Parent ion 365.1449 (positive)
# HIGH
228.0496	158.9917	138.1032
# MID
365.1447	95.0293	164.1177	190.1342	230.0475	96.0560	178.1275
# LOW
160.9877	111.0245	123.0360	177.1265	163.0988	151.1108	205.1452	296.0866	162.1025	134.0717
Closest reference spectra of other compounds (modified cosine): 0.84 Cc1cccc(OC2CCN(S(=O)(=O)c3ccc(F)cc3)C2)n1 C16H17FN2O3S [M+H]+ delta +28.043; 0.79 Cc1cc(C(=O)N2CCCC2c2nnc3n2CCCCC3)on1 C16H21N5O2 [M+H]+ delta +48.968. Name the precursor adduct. [M+H]+. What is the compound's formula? C17H21FN4O2S. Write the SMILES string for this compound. c1ccc(F)c(S(=O)(=O)N2CCCC2c2nnc3n2CCCCC3)c1. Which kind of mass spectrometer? Bruker timsTOF Pro 2. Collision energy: 40 eV. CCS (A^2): 178.7.
